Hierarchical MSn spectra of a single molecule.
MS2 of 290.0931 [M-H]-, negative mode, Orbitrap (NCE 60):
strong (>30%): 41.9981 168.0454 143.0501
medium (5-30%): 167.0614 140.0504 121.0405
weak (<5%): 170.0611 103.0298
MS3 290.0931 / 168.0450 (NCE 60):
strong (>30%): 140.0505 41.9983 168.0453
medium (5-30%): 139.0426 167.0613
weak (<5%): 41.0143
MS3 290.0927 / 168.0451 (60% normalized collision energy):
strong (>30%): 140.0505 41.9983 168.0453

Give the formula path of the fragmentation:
C17H12N3O2-, minus C6H6N2O gives C11H6NO-
C17H12N3O2-, minus C6H6N2O gives C11H6NO-
FORMULA: C17H13N3O2
CLASS: Naphthols and derivatives
SMILES: O=C(NN=Cc1c(O)ccc2ccccc12)c1ccncc1
